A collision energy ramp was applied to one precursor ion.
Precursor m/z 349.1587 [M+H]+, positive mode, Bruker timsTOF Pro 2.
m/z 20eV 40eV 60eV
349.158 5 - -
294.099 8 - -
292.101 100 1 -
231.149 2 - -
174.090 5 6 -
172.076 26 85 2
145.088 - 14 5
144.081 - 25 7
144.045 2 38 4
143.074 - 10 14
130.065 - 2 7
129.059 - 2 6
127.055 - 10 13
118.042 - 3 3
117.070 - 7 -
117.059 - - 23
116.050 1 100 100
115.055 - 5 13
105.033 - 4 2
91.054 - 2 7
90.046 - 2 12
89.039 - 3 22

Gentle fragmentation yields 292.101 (C15H18NO3S+) as the main ion, while stronger fragmentation makes 116.050 (C8H6N+) the main ion.
Assign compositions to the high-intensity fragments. 292.101 C15H18NO3S+; 172.076 C11H10NO+; 145.088 C10H11N+; 144.081 C10H10N+; 144.045 C9H6NO+; 143.074 C10H9N+; 127.055 C10H7+; 117.059 C8H7N+
Which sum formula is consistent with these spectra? C18H24N2O3S
Give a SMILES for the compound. O=C(NC1CC1)c1ccc(CN(C2CC2)S(=O)(=O)CC2CC2)cc1
